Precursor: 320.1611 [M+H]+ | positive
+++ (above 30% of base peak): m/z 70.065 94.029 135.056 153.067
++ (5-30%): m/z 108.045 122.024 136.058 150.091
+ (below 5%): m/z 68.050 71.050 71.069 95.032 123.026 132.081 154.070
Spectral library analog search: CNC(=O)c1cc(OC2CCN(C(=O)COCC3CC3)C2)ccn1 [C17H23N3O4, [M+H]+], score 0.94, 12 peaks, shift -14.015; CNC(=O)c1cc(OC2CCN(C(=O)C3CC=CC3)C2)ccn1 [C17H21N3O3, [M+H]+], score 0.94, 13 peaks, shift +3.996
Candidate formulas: C16H21N3O4 (+1.9 ppm), C14H26NO5P (-3.2 ppm), C15H24F2NO2P (+8.0 ppm), C13H25N3O4S (-8.6 ppm); 30 CHNOPSFCl formulas within 10 ppm
Provide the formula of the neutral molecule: C16H21N3O4
Top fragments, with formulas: 135.056 C7H7N2O+, 94.029 C5H4NO+, 70.065 C4H8N+
Report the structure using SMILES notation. CNC(=O)c1cc(OC2CCN(C(=O)C3(O)CCC3)C2)ccn1
What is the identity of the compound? 4-{[1-(1-hydroxycyclobutanecarbonyl)pyrrolidin-3-yl]oxy}-N-methylpyridine-2-carboxamide
MS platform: Bruker timsTOF Pro 2
Energy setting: 40 eV
Collision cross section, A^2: 168.5
